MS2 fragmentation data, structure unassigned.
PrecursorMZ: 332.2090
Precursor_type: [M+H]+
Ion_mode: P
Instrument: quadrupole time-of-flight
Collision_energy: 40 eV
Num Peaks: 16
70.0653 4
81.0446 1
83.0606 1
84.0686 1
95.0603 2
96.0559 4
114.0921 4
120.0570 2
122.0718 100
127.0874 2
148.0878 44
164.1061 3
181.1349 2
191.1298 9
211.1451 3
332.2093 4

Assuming [M+H]+, what neutral mass results? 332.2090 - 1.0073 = 331.2017 Da.
Entry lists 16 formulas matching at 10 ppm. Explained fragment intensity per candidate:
C14H26FN5O3 -0.7 ppm, 100%
C15H30N3O3P -2.3 ppm, 100%
C17H25N5O2 +2.7 ppm, 100%
C12H23F2N9 -8.2 ppm, 94%
C22H25N3 -9.4 ppm, 87%
Rather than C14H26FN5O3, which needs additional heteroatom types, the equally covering C17H25N5O2 is selected (+2.7 ppm, RDBE 8).
Observed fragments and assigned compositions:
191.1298 C10H15N4+, loss of C7H11NO2
164.1061 C10H14NO+, loss of C7H12N4O
148.0878 C8H10N3+, loss of C9H16N2O2
122.0718 C6H8N3+, loss of C11H18N2O2
114.0921 C6H12NO+, loss of C11H14N4O
96.0559 C4H6N3+, loss of C13H20N2O2
70.0653 C4H8N+, loss of C13H18N4O2; pyrrolinium (proline/pyrrolidine immonium)
Fragment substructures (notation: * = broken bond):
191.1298 *CC(*)N1CCN(c2cccnn2)CC1
148.0878 *CCN(CC*)c1cccnn1
114.0921 *CN(*)C1CCOCC1
96.0559 *N(*)c1cccnn1
Our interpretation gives 1-(oxan-4-yl)-3-[4-(pyridazin-3-yl)piperazin-1-yl]pyrrolidin-2-one (C17H25N5O2): O=C1C(N2CCN(c3cccnn3)CC2)CCN1C1CCOCC1
